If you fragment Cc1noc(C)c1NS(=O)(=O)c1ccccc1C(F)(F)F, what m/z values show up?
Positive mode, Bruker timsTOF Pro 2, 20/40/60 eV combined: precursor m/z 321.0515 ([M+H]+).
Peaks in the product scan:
         m/z    intensité  attribution
--------------------------------------
     69.0447         0.21      C3H5N2+
     86.0601         0.11
     95.0294         0.12
    112.0636         0.37     C5H8N2O+
    125.0203         0.07      C7H3F2+
    126.0284         0.08
    145.0263         1.00      C7H4F3+
    164.9980         0.11     C6H4F3S+
    170.9915         0.10    C7H4FO2S+
    192.9936         0.46    C7H4F3OS+
    208.9885         0.11   C7H4F3O2S+
    321.0520         0.15 C12H12F3N2O3S+
Ion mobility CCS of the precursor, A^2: 161.1
